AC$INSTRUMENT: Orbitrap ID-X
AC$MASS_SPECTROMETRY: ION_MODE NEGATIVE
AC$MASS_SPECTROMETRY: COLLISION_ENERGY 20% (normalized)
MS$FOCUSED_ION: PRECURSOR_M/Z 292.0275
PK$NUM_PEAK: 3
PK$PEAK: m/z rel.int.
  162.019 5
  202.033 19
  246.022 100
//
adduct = [M+HCOO]-
neutral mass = 247.0303
formula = C12H9NO3S
precursor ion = C13H10NO5S-
neutral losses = CH2O2 (formic acid from the adduct) to 246.022
smiles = O=C(O)c1cccc(NC(=O)c2cccs2)c1
